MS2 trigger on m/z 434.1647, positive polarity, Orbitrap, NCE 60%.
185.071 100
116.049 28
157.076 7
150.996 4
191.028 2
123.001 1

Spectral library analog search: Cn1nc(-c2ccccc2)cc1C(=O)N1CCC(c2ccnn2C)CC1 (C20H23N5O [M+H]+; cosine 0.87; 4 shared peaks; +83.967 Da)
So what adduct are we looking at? [M+H]+
Formulas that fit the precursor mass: C23H23N5O2S (+0.4 ppm), C18H24ClN9S (+2.4 ppm), C17H25F2N5O4S (-4.9 ppm); 85 CHNOPSFCl formulas within 5 ppm
Based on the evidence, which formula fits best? C23H23N5O2S
Precursor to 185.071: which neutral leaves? C12H15N3OS
Canonical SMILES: c1(CC2CCCN(C(=O)c3cc(-c4ccccc4)nn3C)C2)nc(-c2ccsc2)no1
